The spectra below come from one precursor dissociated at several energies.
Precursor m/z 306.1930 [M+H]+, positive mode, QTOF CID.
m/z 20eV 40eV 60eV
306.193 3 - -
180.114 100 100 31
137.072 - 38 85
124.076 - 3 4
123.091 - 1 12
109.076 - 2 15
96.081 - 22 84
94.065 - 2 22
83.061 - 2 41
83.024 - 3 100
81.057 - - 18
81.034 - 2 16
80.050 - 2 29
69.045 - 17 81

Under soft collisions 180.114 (C9H14N3O+) leads; under hard collisions 83.024 (C3H3N2O+) leads.
Fragments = 180.114 C9H14N3O+; 137.072 C7H9N2O+; 123.091 C7H11N2+; 109.076 C6H9N2+; 96.081 C6H10N+; 94.065 C6H8N+; 83.061 C4H7N2+; 83.024 C3H3N2O+
Formula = C15H23N5O2
Smiles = Cc1noc(C2CCN(Cc3nc(C(C)(C)C)no3)CC2)n1
Name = 1-[(3-tert-butyl-1,2,4-oxadiazol-5-yl)methyl]-4-(3-methyl-1,2,4-oxadiazol-5-yl)piperidine
